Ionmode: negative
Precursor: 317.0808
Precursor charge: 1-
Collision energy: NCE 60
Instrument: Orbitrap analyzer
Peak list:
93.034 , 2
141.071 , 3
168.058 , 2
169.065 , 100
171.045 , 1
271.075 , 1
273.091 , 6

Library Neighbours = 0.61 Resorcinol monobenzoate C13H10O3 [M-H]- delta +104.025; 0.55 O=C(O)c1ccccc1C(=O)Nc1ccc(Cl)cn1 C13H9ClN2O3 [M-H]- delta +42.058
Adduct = [M-H]-
Formula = C20H14O4
Class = Benzenoids > Benzene and substituted derivatives > Benzophenones
Smiles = O=C(O)c1ccccc1C(=O)c1ccc(O)c(-c2ccccc2)c1
Name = Fendizoic acid
